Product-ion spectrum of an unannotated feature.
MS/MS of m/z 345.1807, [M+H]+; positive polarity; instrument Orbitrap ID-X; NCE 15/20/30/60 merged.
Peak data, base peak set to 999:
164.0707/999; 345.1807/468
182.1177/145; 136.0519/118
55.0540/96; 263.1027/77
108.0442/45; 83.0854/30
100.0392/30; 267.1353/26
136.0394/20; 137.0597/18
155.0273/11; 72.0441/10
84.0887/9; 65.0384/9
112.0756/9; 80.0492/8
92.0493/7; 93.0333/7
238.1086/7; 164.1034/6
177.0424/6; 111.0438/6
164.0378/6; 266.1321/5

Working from [M+H]+: M = 345.1807 - 1.0073 = 344.1734 Da.
25 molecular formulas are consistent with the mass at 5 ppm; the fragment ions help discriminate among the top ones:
C19H24N2O4 -0.5 ppm, 96%
C12H24N8O2S -2.5 ppm, 97%
C16H25FN2O5 -3.9 ppm, 93%
C12H21FN8O3 +3.9 ppm, 92%
Tied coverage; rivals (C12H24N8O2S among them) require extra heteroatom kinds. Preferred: C19H24N2O4, -0.5 ppm, RDBE 9.
Assigned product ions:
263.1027 C13H15N2O4+, loss of C6H10
182.1177 C10H16NO2+, loss of C9H9NO2
164.0707 C9H10NO2+, loss of C10H15NO2
136.0519 C8H8O2+, loss of C11H17N2O2
108.0442 C6H6NO+, loss of C13H19NO3
55.0540 C4H7+, loss of C15H18N2O4
Observed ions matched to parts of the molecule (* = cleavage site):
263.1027 *NC(=O)C1CC(=O)N(c2ccc3c(c2)OCCO3)C1
182.1177 *C(=O)CC(*)C(=O)NC(C)C1CCC1
164.0707 *CN(*)c1ccc2c(c1)OCCO2
136.0519 *c1ccc2c(c1)OCCO2
The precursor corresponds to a C19H24N2O4 species with structure CC(NC(=O)C1CC(=O)N(c2ccc3c(c2)OCCO3)C1)C1CCC1.
